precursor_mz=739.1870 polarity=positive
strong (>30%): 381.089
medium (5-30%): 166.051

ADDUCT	[2M+Na]+
FORMULA	C18H18N2O4S
PRECURSOR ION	C36H36N4NaO8S2+
GROUPS	methoxy; aniline nitrogen; sulfonamide; benzene ring; pyridine
SMILES	COc1cc(S(=O)(=O)Nc2cccc3cccnc23)c(OC)cc1C
NAME	2,5-dimethoxy-4-methyl-N-(quinolin-8-yl)benzene-1-sulfonamide
INSTRUMENT	Bruker timsTOF Pro 2
COLLISION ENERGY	20/40/60 eV combined
CCS	262.0
